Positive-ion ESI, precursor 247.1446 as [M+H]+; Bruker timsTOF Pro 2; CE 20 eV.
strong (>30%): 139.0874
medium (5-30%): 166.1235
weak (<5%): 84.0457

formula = C14H18N2O2
fragments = 166.1235 C10H16NO+, 139.0874 C7H11N2O+
rdbe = 7
groups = urea; benzene ring; alkyne
smiles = C#CCNC(=O)NCC(C)Oc1ccc(C)cc1
